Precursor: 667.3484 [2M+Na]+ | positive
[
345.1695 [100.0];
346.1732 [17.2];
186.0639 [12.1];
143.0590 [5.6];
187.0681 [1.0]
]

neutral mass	322.1794
formula	C19H22N4O
fragments	345.1695 C19H22N4NaO+, 186.0639 C8H9N3NaO+, 143.0590 C7H8N2Na+
smiles	O=C(NC1CCCc2cn[nH]c21)N1CCC=C(c2ccccc2)C1
instrument	Bruker timsTOF Pro 2
collision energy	60 eV
ccs	256.9
